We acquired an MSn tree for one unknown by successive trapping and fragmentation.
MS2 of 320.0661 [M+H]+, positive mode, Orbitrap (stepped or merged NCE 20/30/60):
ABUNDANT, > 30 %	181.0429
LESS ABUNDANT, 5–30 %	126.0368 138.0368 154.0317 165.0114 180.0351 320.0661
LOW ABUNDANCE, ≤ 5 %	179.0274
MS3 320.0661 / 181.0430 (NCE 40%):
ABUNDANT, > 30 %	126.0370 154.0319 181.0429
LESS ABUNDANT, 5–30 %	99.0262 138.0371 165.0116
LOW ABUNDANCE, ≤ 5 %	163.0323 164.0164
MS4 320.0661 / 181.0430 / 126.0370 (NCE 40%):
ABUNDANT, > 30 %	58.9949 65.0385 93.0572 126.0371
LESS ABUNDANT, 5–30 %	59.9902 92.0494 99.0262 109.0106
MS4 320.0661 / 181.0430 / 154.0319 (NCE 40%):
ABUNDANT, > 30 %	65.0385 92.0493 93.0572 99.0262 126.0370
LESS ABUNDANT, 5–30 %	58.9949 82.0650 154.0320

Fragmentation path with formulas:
C15H12F2N3OS+, minus C7H3F2N gives C8H9N2OS+, minus C2HNO gives C6H8NS+
C15H12F2N3OS+, minus C7H3F2N gives C8H9N2OS+, minus CHN gives C7H8NOS+
Formula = C15H11F2N3OS
Smiles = Cc1c(C)sc2ncn(N=Cc3c(F)cccc3F)c(=O)c12
